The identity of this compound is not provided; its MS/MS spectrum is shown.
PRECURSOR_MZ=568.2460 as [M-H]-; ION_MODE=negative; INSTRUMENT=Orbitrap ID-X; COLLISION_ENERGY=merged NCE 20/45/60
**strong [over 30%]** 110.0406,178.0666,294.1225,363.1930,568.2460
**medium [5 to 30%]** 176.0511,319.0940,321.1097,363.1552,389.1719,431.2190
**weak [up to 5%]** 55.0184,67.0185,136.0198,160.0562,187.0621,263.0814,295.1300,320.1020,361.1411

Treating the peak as [M-H]- leaves a neutral of 568.2460 + 1.0073 = 569.2533 Da.
Of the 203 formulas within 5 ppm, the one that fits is C31H32FN7O3 (-3.1 ppm, RDBE 19).
Fragment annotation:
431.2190 C24H27N6O2-, loss of C7H4FNO
363.1930 C20H23N6O-, loss of C11H8FNO2
361.1411 C19H17N6O2-, loss of C12H14FNO
321.1097 C16H13N6O2-, loss of C15H18FNO
319.0940 C16H11N6O2-, loss of C15H20FNO
294.1225 C17H16N3O2-, loss of C14H15FN4O
110.0406 C6H5FN-, loss of C25H26N6O3
Substructure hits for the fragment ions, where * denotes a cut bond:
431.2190 *C1(C(=O)Nc2ccc(Nc3ncc4cc(C(=O)N(C)C)n(C5CCCC5)c4n3)cc2)CC1
363.1930 *Nc1ccc(Nc2ncc3cc(C(=O)N(C)C)n(C4CCCC4)c3n2)cc1
361.1411 *n1c(C(=O)N(C)C)cc2cnc(Nc3ccc(NC(=O)C4(*)CC4)cc3)nc21
321.1097 *C(=O)Nc1ccc(Nc2ncc3cc(C(=O)N(C)C)n(*)c3n2)cc1
The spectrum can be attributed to CDK9-IN-8, C31H32FN7O3, N(c1ccc(NC(=O)C2(C(=O)Nc3ccc(F)cc3)CC2)cc1)c1ncc2cc(C(=O)N(C)C)n(C3CCCC3)c2n1.
